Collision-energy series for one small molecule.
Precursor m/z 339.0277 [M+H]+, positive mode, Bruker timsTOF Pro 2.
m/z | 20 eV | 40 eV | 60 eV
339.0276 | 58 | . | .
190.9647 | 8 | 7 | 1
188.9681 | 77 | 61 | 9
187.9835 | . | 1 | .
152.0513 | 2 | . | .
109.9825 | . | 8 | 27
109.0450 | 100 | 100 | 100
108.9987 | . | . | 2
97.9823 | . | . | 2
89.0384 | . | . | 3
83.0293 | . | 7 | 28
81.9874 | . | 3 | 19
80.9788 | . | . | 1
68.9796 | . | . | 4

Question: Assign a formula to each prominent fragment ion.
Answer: 109.0450 C7H6F+, 81.9874 C4H2S+
Question: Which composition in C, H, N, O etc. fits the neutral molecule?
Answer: C14H11FN2O3S2
Question: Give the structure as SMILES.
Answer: CS(=O)(=O)c1cc(-c2nc(Cc3ccccc3F)no2)cs1
